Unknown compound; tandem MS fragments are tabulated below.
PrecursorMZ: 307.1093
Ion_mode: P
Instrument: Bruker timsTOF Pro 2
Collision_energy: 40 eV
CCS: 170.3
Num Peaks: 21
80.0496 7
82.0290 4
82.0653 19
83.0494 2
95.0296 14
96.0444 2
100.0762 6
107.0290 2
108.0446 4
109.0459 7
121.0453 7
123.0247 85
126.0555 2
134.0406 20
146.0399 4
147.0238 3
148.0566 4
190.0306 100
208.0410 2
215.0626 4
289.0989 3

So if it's [M+H]+, the molecule itself is 307.1093 - 1.0073 = 306.1020 Da.
Formula: C15H15FN2O4, +1.4 ppm, RDBE 9 (one of 54 candidates at 10 ppm).
Identify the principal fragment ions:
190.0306 C10H5FNO2+, loss of C5H11NO2
134.0406 C8H5FN+, loss of C7H11NO4
95.0296 C6H4F+, loss of C9H12N2O4
82.0653 C5H8N+, loss of C10H8FNO4
80.0496 C5H6N+, loss of C10H10FNO4
ID: O=C(c1cc(-c2ccc(F)cc2)on1)N1CC(O)CC1CO  FORMULA: C15H15FN2O4
